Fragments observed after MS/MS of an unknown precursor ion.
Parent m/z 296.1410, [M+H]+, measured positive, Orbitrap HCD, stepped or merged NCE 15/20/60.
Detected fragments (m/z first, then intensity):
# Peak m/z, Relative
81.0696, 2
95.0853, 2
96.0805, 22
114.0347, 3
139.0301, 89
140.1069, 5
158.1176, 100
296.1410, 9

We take [M+H]+, so the intact neutral weighs 296.1410 - 1.0073 = 295.1337 Da.
Mass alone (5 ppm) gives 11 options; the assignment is C14H18FN3O3, error +1.7 ppm, RDBE 7.
Taking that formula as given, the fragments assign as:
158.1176 C8H16NO2+, loss of C6H3FN2O
140.1069 C8H14NO+, loss of C6H5FN2O2
139.0301 C6H4FN2O+, loss of C8H15NO2
96.0805 C6H10N+, loss of C8H9FN2O3
Explained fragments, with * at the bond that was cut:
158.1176 *N1CCCC(CCC(=O)O)C1
139.0301 *C(=O)Nc1cncc(F)c1
96.0805 *CC1CCCN(*)C1
Solution: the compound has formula C14H18FN3O3 and SMILES n1cc(F)cc(NC(=O)N2CCCC(CCC(=O)O)C2)c1.
